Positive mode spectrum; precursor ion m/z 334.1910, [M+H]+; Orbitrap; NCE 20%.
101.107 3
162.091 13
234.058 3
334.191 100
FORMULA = C21H23N3O
RDBE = 12
SMILES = c1(C(=O)NCc2cc(C)ccc2C)cc(-c2ccncc2)cn1CC
NAME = N-[(2,5-DIMETHYLPHENYL)METHYL]-1-ETHYL-4-(PYRIDIN-4-YL)-1H-PYRROLE-2-CARBOXAMIDE
